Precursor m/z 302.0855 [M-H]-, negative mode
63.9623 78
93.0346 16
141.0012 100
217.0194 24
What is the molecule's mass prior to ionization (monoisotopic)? 303.0929. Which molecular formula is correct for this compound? C16H17NO3S. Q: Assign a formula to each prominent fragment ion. 217.0194 C11H7NO2S-, 93.0346 C6H5O-. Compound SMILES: O=C(Nc1ccc(OCC2CCCO2)cc1)c1cccs1. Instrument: Orbitrap ID-X, MSn scans merged into one pseudo-MS2. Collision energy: merged NCE 20/30/40/60.
